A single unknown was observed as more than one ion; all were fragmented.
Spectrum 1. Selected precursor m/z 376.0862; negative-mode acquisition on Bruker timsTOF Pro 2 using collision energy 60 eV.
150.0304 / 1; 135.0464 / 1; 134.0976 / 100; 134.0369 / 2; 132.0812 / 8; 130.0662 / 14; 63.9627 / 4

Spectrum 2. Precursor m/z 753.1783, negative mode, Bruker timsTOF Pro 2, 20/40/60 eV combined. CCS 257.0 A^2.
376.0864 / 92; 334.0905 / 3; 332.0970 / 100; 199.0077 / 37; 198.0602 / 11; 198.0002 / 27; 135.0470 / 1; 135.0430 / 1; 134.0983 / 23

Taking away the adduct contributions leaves 377.0935 from 376.0862 as [M-H]-, 377.0928 from 753.1783 as [2M-H]-.
Best-fit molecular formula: C18H19NO6S. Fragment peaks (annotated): from the [M-H]- precursor, 134.0976 C9H12N-, 132.0812 C9H10N-, 63.9627 O2S-. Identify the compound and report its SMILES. Cc1ccc(N(C)S(=O)(=O)c2cc3c(c(C(=O)O)c2)OCCO3)c(C)c1.
